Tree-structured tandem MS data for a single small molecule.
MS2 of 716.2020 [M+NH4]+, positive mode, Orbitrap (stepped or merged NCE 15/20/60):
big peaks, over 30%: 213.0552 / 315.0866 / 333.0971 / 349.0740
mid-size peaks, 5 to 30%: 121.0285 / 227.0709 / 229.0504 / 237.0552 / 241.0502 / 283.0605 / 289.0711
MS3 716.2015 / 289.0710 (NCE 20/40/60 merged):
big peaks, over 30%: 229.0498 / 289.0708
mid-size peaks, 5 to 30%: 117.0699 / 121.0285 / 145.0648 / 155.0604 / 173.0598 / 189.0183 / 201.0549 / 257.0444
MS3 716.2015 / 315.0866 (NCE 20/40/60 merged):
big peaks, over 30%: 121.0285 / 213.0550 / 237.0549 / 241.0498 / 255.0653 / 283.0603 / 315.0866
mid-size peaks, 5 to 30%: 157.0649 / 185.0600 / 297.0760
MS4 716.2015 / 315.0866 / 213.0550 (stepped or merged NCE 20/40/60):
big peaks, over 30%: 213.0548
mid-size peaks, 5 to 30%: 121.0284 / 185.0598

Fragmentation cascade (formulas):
C34H38NO14S+, minus C19H25NO8S gives C15H13O6+
C34H38NO14S+, minus C17H23NO8S gives C17H15O6+, minus C4H6O3 gives C13H9O3+
Write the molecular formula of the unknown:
C34H34O14S
What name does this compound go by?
(-)-BE-52440A
Deduced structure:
c1ccc2c(c1O)C(=O)C1(O)C(C)OC(CC(=O)OC)CC1(SC13CC(CC(=O)OC)OC(C)C1(O)C(=O)c1c(O)cccc1C3=O)C2=O
